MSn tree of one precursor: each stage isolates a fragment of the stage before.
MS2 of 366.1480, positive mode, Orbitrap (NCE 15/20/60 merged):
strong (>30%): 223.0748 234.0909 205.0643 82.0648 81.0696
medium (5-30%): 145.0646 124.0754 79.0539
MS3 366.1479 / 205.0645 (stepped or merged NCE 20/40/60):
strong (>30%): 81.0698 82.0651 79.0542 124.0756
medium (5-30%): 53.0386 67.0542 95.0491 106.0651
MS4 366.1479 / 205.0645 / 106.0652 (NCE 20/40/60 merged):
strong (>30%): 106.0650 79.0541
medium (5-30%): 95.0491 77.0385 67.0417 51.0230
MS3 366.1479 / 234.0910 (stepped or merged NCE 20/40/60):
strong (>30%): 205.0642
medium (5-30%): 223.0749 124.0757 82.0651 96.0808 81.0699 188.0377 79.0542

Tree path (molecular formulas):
C17H24N3O4S+, minus C10H11NO gives C7H13N2O3S+, minus H5NO3S gives C7H8N+
adduct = [M+H]+
formula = C17H23N3O4S
smiles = Cc1oc2ccccc2c1CNC(=O)N1CCC(CS(N)(=O)=O)CC1
